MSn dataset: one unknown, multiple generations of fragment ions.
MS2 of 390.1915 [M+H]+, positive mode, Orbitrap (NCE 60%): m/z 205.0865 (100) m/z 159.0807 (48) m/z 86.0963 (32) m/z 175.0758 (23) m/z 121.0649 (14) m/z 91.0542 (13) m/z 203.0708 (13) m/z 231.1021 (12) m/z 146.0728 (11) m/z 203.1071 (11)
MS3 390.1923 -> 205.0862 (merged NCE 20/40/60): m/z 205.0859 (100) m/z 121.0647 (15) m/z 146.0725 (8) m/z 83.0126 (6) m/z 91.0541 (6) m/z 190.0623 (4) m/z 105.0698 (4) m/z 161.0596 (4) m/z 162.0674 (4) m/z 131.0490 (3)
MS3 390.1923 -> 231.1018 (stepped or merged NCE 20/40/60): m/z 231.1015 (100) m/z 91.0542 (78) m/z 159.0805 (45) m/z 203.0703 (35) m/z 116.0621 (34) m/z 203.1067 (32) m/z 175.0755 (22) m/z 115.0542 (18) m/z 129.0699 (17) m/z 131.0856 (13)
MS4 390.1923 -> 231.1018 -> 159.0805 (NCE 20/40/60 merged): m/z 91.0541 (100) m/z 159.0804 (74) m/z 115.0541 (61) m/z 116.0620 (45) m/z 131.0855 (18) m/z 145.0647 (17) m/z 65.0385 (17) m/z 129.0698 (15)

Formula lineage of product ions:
C21H28NO6+ -(C9H15NO3)-> C12H13O3+
C21H28NO6+ -(C7H13NO3)-> C14H15O3+ -(C3H4O2)-> C11H11O+
Provide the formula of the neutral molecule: C21H27NO6
Is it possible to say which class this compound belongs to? Organic acids and derivatives / Carboxylic acids and derivatives
Structure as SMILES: CCc1cc(=O)oc2c(C)c(OC(C)C(=O)NC(CC(C)C)C(=O)O)ccc12
What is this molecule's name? EiM07-16861
